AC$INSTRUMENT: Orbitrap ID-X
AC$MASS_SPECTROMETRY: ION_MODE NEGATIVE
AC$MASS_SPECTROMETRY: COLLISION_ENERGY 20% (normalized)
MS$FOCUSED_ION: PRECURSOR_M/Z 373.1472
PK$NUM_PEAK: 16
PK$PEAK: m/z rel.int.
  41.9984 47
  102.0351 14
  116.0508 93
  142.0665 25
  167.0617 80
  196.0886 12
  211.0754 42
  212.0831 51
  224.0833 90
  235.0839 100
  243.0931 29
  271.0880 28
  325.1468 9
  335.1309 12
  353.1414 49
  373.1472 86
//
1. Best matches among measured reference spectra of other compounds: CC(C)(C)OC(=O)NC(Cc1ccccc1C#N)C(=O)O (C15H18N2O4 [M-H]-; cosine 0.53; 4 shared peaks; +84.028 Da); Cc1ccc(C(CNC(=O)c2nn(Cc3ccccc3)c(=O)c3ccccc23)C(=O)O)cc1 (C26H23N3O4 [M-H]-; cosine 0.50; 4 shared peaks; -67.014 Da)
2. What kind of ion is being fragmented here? [M-H]-
3. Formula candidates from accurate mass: C22H19FN4O (+0.5 ppm), C12H17F3N10O (+1.6 ppm), C12H26N2O11 (+2.2 ppm), C13H28ClFN4O3S (-2.6 ppm), C12H25F2N4O5P (+3.8 ppm); 53 CHNOPSFCl formulas within 5 ppm
4. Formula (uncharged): C22H19FN4O
5. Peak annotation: 353.1414 C22H17N4O-, 243.0931 C17H11N2-, 224.0833 C13H10N3O-, 212.0831 C12H10N3O-, 211.0754 C12H9N3O-, 167.0617 C11H7N2-, 116.0508 C8H6N-, 41.9984 CNO-
6. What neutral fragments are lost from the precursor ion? FH (hydrogen fluoride) to 353.1414
7. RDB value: 15
8. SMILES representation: Cn1ccnc1C(NC(=O)C1CC1c1ccc(C#N)cc1)c1ccccc1F
